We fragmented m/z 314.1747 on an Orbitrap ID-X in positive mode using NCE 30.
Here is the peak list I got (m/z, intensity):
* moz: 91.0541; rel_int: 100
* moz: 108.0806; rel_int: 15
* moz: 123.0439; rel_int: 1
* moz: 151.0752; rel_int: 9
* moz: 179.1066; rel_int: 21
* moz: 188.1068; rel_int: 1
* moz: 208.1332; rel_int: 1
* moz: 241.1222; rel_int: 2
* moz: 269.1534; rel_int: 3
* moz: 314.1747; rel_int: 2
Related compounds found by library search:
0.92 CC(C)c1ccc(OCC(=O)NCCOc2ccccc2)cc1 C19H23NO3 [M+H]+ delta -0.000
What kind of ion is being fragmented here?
[M+H]+
Formula:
C19H23NO3
Annotated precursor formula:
C19H24NO3+
Diagnostic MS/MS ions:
91.0541 = benzyl/tropylium
Suggested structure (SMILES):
CCOc1ccc(CC(=O)NCc2ccccc2)cc1OCC
